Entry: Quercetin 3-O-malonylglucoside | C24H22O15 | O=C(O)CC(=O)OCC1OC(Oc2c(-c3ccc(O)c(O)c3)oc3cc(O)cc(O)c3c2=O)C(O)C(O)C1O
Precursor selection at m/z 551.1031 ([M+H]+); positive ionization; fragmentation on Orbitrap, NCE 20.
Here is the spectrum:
x:303.0505 | intensity:100 / x:127.0390 | intensity:10 / x:85.0284 | intensity:6 / x:145.0498 | intensity:5 / x:159.0290 | intensity:4 / x:231.0505 | intensity:3 / x:109.0285 | intensity:3 / x:105.0183 | intensity:2
